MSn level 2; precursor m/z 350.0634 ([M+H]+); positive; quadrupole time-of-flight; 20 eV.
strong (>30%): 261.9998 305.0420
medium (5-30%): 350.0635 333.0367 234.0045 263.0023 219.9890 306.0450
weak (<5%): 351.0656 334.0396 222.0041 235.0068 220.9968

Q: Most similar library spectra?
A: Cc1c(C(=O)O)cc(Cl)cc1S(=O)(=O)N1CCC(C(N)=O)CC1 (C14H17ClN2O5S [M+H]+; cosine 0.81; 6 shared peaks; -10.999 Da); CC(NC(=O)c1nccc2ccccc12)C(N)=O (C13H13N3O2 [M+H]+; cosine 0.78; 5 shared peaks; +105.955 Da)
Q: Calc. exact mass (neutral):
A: 349.0555
Q: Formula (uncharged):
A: C15H15N3O3S2
Q: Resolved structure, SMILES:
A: Cc1nc2c(cc(OCC(=O)NC(C)C(N)=O)c3ccsc32)s1
